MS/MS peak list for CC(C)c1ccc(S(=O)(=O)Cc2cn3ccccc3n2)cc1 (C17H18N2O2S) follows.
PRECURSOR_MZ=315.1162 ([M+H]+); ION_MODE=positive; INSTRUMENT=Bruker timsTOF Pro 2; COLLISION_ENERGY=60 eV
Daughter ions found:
s 30-100%	132.068 [C8H8N2+] / 131.061 [C8H7N2+] / 105.045
m 5-30%	78.034 / 79.041
w 0-5%	104.049
Collision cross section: 178.4
